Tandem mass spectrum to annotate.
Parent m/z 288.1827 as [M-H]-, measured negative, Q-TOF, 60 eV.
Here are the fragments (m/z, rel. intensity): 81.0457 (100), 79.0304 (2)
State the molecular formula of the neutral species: C15H23N5O. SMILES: Cc1cnn(CCNC(=O)c2cc(C(C)(C)C)nn2C)c1.
